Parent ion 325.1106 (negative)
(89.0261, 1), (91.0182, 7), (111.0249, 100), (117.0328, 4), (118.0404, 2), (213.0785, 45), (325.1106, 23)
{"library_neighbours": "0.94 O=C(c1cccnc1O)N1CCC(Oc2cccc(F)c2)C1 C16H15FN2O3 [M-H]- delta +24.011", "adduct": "[M-H]-", "formula": "C17H15FN4O2", "smiles": "O=C(c1cccc2nn[nH]c12)N1CCC(Oc2cccc(F)c2)C1", "instrument": "Bruker timsTOF Pro 2", "collision_energy": "20/40/60 eV combined", "ccs": "186.0"}
